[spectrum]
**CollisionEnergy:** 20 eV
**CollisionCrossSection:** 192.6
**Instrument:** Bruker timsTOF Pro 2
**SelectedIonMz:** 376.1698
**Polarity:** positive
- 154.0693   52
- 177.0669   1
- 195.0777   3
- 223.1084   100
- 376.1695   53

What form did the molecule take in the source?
[M+H]+
Candidate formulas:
C19H25N3O3S (+2.3 ppm), C14H31FNO5PS (-5.2 ppm), C12H30N3O6PS (+8.6 ppm); 82 CHNOPSFCl formulas within 10 ppm
Formula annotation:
C19H25N3O3S
Proposed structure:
CCOC(=O)C1=C(C)N(C2CC2)C(=O)NC1c1cnc(C2CCCC2)s1
